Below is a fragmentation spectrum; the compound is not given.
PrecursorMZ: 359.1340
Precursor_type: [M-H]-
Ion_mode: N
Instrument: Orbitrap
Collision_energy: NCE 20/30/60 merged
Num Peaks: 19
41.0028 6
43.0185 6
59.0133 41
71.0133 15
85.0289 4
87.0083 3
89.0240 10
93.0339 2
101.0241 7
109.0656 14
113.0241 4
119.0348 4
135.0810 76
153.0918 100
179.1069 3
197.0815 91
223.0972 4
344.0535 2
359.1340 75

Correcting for [M-H]-, the parent compound comes out at 359.1340 + 1.0073 = 360.1413 Da.
Formula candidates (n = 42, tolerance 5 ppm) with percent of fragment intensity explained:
C10H17FN10O4 -1.5 ppm, 88%
C17H25FO5S +1.7 ppm, 88%
C16H24O9 -2.1 ppm, 88%
C17H28O4S2 -4.5 ppm, 88%
Candidate C16H24O9 preferred (-2.1 ppm, RDBE 5); candidates such as C17H28O4S2 achieve the same coverage only with more heteroatom kinds.
Breaking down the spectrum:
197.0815 C10H13O4-, loss of an anhydrohexose (C6H10O5)
153.0918 C9H13O2-, loss of C7H10O7
135.0810 C9H11O-, loss of C7H12O8
71.0133 C3H3O2-, loss of C13H20O7
59.0133 C2H3O2-, loss of C14H20O7; acetate or sugar cross-ring ion
Fragment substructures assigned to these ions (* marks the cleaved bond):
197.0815 *OC1OC=C(C(=O)O)C2CCC(C)C12
135.0810 *C1=COC(*)C2C(C)CCC12
71.0133 *C=C(*)C(=O)O
Verdict: 8-Epideoxyloganic acid, formula C16H24O9, SMILES CC1CCC2C(C(=O)O)=COC(OC3OC(CO)C(O)C(O)C3O)C12.
Class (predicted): Terpene glycosides
Source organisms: Argylia radiata, Nepeta cataria, among others
